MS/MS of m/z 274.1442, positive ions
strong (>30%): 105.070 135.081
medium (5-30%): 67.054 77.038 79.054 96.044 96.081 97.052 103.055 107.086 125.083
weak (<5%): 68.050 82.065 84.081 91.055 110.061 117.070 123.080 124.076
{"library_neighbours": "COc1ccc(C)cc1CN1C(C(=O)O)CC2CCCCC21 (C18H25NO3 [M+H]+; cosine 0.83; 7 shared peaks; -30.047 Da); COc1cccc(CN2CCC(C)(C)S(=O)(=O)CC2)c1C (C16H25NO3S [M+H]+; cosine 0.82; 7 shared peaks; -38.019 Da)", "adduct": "[M+H-H2O]+", "neutral_mass": "291.1471", "formula": "C16H21NO4", "smiles": "Cc1ccc(C)c(OCC(=O)NCC2(C(=O)O)CCC2)c1", "instrument": "Bruker timsTOF Pro 2", "collision_energy": "40 eV", "ccs": "168.2"}
